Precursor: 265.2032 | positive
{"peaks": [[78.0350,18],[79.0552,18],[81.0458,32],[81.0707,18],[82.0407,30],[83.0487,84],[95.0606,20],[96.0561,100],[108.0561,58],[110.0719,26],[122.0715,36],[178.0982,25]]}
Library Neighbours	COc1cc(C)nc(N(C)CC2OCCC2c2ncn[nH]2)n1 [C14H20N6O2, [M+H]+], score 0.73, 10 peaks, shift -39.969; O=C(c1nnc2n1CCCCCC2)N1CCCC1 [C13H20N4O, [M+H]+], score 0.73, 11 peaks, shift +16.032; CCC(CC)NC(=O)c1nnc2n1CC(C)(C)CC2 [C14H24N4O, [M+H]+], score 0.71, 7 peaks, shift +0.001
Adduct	[M+H]+
Neutral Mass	264.1950
Candidate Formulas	C11H25FN4O2 (-0.9 ppm), C12H29N2O2P (-2.8 ppm), C14H24N4O (+3.5 ppm), C13H29ClN2O (-3.5 ppm), C13H28O5 (+8.5 ppm); 7 CHNOPSFCl formulas within 10 ppm
Formula	C14H24N4O
Fragments	108.0561 C5H6N3+; 96.0561 C4H6N3+; 83.0487 C5H7O+
Smiles	CCC(CC)NC(=O)c1nnc2n1CCCCCC2
Instrument	Bruker timsTOF Pro 2
Collision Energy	60 eV
Ccs	166.9
